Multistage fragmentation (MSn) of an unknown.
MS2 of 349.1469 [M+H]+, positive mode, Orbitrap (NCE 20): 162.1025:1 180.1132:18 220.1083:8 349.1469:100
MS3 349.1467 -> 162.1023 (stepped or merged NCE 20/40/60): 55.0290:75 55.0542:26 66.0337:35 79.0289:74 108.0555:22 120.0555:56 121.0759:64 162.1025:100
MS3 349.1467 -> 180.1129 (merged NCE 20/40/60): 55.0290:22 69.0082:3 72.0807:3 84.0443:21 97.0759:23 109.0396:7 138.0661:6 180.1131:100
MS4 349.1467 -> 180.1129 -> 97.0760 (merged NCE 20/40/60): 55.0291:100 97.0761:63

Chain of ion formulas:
C17H19F2N4O2+ -(C8H7F2NO2)-> C9H12N3+
C17H19F2N4O2+ -(C8H5F2NO)-> C9H14N3O+ -(C4H5NO)-> C5H9N2+
1. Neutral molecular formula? C17H18F2N4O2
2. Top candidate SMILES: Cc1cc(OCC(=O)Nc2ccc(F)cc2F)nc(N2CCCC2)n1
